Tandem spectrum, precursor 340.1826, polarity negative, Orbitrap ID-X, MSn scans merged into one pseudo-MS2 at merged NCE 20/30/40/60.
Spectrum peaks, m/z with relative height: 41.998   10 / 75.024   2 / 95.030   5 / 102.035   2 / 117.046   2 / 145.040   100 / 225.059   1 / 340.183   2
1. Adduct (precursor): [M-H]-
2. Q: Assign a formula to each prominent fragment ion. 145.040 C8H5N2O-; 95.030 C6H4F-; 41.998 CNO-
3. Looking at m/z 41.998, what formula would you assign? CNO-
4. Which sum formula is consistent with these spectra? C20H24FN3O
5. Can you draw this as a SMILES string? CCN(CC)CCN1C(=O)c2ccccc2NC1c1cccc(F)c1
